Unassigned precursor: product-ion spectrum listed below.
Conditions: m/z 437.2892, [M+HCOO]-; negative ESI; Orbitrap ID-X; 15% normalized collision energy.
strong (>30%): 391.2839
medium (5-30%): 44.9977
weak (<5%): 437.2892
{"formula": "C24H40O4", "groups": "carboxylic acid; alcohol; steroid-type tetracycle", "smiles": "C1(C(C)CCC(=O)O)CCC2C3CC(O)C4CC(O)CCC4(C)C3CCC12C", "name": "Hyodeoxycholic acid"}
